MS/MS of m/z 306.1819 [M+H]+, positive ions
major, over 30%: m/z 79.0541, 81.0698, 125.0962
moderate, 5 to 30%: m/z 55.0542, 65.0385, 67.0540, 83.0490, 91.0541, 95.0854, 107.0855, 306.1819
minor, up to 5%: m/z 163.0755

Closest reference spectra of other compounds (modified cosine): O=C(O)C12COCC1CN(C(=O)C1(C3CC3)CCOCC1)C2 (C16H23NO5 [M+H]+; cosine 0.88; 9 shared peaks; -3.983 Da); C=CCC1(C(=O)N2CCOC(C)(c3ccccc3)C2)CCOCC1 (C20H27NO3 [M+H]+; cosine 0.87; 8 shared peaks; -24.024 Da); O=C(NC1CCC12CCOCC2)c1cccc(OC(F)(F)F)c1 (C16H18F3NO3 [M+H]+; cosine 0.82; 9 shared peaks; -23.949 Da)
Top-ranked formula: C16H23N3O3
Which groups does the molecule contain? amide, pyrrolidine
What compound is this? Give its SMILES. C=CCC1(C(=O)N2CCC(c3nc(C)no3)C2)CCOCC1
Instrument: Orbitrap ID-X, MSn scans merged into one pseudo-MS2
Energy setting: merged NCE 20/30/40/60
